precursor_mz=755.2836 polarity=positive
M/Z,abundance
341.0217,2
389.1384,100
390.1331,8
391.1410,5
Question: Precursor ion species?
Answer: [2M+Na]+
Question: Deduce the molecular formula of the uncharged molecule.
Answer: C15H22N6O3S
Question: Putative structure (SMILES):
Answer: CC(C)c1nc(S(=O)(=O)NC2CCCN(c3ccnn3C)C2=O)c[nH]1
Question: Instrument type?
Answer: Bruker timsTOF Pro 2
Question: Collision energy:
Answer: 20/40/60 eV combined
Question: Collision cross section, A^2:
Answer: 250.1
